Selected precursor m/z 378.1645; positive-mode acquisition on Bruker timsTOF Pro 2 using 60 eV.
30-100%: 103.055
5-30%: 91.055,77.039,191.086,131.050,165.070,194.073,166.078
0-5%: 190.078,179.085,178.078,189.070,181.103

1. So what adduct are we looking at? [M+H]+
2. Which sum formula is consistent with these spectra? C22H23N3OS
3. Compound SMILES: O=C(c1ccccc1CCc1ccccc1)N1CCN(c2nccs2)CC1
